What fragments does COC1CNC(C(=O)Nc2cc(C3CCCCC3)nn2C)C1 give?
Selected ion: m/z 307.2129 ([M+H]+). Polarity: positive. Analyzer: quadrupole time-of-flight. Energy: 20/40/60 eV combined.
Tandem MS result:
68.051 3
98.073 21 C4H8N3+
100.077 9 C5H10NO+
180.150 76 C10H18N3+
307.213 100 C16H27N4O2+
Collision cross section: 178.8
